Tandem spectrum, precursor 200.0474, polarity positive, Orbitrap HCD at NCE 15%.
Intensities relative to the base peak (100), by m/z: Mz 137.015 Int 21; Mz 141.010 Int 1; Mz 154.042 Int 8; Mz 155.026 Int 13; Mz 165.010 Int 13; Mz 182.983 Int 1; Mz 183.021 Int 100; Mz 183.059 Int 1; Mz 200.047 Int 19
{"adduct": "[M+H]+", "formula": "C9H10ClNO2", "smiles": "CC(N)(C(=O)O)c1ccccc1Cl"}
